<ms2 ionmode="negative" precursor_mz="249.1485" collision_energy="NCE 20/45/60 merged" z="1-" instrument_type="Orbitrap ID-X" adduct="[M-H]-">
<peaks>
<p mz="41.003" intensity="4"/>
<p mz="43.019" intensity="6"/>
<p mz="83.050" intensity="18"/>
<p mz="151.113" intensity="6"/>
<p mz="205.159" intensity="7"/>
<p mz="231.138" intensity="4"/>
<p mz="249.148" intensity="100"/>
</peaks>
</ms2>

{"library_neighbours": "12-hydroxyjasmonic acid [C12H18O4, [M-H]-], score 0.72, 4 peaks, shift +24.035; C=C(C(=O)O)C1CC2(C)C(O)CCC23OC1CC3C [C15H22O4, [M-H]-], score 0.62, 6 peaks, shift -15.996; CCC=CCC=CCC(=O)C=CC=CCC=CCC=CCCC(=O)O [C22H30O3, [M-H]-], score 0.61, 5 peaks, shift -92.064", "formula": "C15H22O3", "precursor_ion": "C15H21O3-", "fragments": "231.138 C15H19O2-, 205.159 C14H21O-, 151.113 C10H15O-, 83.050 C5H7O-, 43.019 C2H3O-, 41.003 C2HO-", "class": "Prenol lipids / Sesquiterpenoids", "np_class": "Terpenoids / Sesquiterpenoids / Eudesmane sesquiterpenoids", "smiles": "C=C(C(=O)O)C1CC2=C(C)CCCC2(C)CC1O", "name": "2-[(2R,3S,4aR)-3-hydroxy-4a,8-dimethyl-2,3,4,5,6,7-hexahydro-1H-naphthalen-2-yl]prop-2-enoic acid", "reported_from": "Neopallasia pectinata, Artemisia pectinata"}
